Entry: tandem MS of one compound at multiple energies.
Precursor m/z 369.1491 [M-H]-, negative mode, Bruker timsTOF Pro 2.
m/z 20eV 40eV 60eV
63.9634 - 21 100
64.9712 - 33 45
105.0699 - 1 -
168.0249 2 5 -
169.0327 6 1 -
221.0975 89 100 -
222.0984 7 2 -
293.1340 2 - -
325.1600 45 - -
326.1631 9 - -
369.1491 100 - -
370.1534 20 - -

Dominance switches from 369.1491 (C17H25N2O5S-) to 63.9634 (O2S-) across the collision energy range.
{"fragments": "325.1600 C16H25N2O3S-; 64.9712 HO2S-; 63.9634 O2S-", "formula": "C17H26N2O5S", "name": "5-({[(2S,4S)-4-methoxy-1-methylpyrrolidin-2-yl]methyl}(methyl)sulfamoyl)-2,4-dimethylbenzoic acid", "smiles": "COC1CC(CN(C)S(=O)(=O)c2cc(C(=O)O)c(C)cc2C)N(C)C1"}
